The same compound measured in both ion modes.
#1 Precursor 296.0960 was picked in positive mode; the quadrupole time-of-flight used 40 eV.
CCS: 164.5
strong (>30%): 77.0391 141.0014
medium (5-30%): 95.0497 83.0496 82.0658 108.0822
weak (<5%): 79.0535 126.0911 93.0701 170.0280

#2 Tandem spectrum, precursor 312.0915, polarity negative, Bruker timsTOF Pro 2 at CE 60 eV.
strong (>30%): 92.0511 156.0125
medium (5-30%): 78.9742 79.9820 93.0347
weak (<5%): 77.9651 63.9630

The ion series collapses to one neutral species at 313.0993 from 296.0960 as [M+H-H2O]+, 313.0988 from 312.0915 as [M-H]-.
Q: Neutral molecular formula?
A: C14H19NO5S
Q: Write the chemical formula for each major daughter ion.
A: from the [M-H]- precursor, 156.0125 C6H6NO2S-; 93.0347 C6H5O-; 92.0511 C6H6N-; 79.9820 H2NO2S-; 78.9742 HNO2S-
Q: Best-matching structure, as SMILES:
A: c1(S(=O)(=O)NCC(C(=O)O)C2CCOCC2)ccccc1
